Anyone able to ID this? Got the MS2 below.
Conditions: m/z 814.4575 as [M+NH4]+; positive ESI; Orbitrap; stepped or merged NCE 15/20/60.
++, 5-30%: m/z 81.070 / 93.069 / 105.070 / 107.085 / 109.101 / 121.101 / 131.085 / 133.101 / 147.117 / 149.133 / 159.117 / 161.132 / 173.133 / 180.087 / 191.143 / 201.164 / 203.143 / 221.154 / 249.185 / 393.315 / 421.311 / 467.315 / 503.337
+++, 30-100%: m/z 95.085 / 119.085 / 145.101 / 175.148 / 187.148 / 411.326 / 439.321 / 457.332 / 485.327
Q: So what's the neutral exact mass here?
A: 796.4245
Q: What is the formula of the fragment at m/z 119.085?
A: C9H11+
Q: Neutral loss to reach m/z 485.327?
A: C11H23NO10
Q: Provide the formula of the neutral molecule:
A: C41H64O15
Q: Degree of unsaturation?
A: 10
Q: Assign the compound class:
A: Lipids and lipid-like molecules > Prenol lipids > Terpene glycosides
Q: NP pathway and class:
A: Terpenoids; Triterpenoids
Q: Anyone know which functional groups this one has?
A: carboxylic acid; ester; alcohol; glycoside
Q: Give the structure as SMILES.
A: CC1(C)CCC2(C(=O)OC3OC(CO)C(O)C(O)C3O)C(O)CC3(C)C(=CCC4C5(C)CCC(OC6OCC(O)C(O)C6O)C(C)(C(=O)O)C5CCC43C)C2C1
Q: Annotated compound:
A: Dianchinenoside B
